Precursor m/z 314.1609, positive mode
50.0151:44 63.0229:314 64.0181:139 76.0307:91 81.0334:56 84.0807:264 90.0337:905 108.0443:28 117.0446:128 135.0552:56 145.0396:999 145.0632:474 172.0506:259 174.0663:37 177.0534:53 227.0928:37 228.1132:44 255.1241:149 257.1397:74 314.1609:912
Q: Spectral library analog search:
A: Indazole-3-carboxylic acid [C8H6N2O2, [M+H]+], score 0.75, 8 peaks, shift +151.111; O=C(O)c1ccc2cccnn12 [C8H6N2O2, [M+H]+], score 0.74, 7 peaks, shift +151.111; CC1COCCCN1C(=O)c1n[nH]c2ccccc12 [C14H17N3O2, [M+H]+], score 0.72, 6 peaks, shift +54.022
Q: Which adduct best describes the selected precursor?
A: [M+H]+
Q: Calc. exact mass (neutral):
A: 313.1539
Q: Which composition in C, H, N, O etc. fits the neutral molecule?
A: C16H19N5O2
Q: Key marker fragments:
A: 84.0807 = tetrahydropyridinium (piperidine type)
Q: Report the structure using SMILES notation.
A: CNC(=O)C1CCCCN1C(=O)c1ccc(-n2cnnc2)cc1
Q: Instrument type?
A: Orbitrap ID-X, MSn scans merged into one pseudo-MS2
Q: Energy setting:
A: merged NCE 20/40/45/60
